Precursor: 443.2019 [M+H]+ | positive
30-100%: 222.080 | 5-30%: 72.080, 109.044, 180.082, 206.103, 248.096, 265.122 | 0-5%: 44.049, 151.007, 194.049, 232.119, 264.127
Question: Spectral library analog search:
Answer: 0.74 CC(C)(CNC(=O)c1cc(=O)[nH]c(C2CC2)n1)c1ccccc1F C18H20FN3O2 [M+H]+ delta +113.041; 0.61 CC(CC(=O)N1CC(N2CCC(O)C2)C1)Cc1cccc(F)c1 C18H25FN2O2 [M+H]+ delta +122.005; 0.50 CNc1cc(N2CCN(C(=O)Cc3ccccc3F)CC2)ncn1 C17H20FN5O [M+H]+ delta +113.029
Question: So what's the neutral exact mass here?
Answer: 442.1951
Question: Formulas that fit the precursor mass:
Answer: C14H31FN8O3S2 (+0.4 ppm), C11H27ClF4N10O2 (+0.7 ppm), C22H27FN6OS (-1.1 ppm), C21H34N2O4S2 (-3.1 ppm), C20H32FN4O2PS (-4.8 ppm); 88 CHNOPSFCl formulas within 5 ppm
Question: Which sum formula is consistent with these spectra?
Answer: C22H27FN6OS
Question: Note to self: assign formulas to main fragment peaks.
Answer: 248.096 C11H14N5S+, 222.080 C9H12N5S+, 180.082 C10H11FNO+
Question: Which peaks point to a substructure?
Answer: 109.044 = fluorobenzyl
Question: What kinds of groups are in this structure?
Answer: amide, thioether, benzene ring, pyrrolidine, pyrazole, pyrimidine, aryl fluoride
Question: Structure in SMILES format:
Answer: CC(C)Sc1nc(N2CCCC2)c2cnn(CCNC(=O)Cc3ccc(F)cc3)c2n1
Question: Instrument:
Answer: Orbitrap ID-X
Question: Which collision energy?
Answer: NCE 60%
